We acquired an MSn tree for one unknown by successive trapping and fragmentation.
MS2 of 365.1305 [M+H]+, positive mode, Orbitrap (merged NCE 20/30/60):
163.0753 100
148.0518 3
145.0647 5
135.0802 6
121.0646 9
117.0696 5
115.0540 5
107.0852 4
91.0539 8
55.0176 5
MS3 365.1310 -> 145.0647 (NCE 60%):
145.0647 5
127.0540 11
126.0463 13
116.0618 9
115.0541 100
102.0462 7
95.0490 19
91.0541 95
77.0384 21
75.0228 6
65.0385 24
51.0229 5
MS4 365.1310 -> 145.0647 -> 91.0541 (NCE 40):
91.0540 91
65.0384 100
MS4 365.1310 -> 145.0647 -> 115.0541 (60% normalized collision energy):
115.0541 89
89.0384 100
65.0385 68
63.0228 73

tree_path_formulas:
C18H19F2N2O4+ -(C8H10F2N2O3)-> C10H9O+ -(C3H2O)-> C7H7+
C18H19F2N2O4+ -(C8H10F2N2O3)-> C10H9O+ -(CH2O)-> C9H7+
Give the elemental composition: C18H18F2N2O4
Which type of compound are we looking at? Phenylacetamides
Putative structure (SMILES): C(C)c1c(C(=O)NNC(=O)C(O)c2cc(F)cc(F)c2)ccc(O)c1C
